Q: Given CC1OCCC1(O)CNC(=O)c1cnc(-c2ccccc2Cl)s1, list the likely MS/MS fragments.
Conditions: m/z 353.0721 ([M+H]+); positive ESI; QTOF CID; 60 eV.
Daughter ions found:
m/z (Th);Int.
102.034;7
116.050;14
133.011;6
138.011;60
154.972;53
160.022;15
161.029;6
167.980;12
179.039;5
193.984;58
194.990;34
195.999;100
209.007;7
220.994;6
251.005;15
Collision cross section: 184.9
